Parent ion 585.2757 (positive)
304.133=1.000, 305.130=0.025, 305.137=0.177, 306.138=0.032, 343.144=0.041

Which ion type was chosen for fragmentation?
[2M+Na]+
Which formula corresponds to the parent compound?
C15H20FNO3
Instrument:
Bruker timsTOF Pro 2
Which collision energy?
20 eV
Collision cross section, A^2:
234.0
